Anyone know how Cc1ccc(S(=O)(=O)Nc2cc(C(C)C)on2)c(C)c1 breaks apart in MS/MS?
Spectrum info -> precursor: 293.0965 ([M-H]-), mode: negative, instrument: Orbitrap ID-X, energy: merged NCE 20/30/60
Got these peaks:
Ion m/z = 63.9617 105.0700 169.0315 293.0949
Intensity = 266 103 999 264
ann = [O2S-] [C8H9-] [C8H9O2S-] [C14H17N2O3S-]
